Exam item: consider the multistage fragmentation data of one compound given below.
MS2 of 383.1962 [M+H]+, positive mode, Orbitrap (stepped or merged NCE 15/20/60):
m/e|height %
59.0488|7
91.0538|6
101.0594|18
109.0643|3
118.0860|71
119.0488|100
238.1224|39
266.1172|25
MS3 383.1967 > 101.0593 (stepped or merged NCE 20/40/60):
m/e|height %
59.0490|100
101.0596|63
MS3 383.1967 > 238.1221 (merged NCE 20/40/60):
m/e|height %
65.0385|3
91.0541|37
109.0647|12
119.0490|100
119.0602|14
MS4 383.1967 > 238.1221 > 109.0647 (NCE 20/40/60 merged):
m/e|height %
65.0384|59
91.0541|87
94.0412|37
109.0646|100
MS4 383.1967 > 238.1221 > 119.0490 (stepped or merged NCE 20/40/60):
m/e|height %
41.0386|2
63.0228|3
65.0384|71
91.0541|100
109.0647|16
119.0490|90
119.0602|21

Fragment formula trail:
C22H27N2O4+ -(C17H18N2O2)-> C5H9O2+
C22H27N2O4+ -(C6H11NO3)-> C16H16NO+ -(C8H9N)-> C8H7O+
- Suggest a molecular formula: C22H26N2O4
- What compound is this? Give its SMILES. C(CCC(=O)OC)NC(=O)C(Cc1ccccc1)NC(=O)c1ccc(C)cc1
